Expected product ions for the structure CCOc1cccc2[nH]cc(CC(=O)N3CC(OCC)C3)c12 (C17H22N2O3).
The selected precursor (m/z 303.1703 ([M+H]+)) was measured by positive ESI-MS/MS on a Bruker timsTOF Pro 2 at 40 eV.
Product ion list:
# Tall [above 30% of base peak]
131.074, 146.061, 146.097, 174.092
# Medium [5-30%]
102.092, 118.066, 130.066, 145.053, 159.068
# Short [below 5%]
103.055, 117.058, 129.070, 156.082, 173.047, 174.056
CCS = 173.3
